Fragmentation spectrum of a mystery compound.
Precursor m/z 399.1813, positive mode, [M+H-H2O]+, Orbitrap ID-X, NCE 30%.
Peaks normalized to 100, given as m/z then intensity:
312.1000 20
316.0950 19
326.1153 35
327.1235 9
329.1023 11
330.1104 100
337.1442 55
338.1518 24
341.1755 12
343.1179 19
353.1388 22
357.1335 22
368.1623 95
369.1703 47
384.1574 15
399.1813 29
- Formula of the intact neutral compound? C23H28O7
- Compound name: Gomisin O
- Elucidated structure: COc1cc2c(c(OC)c1OC)-c1c(cc3c(c1OC)OCO3)CC(C)C(C)C2O
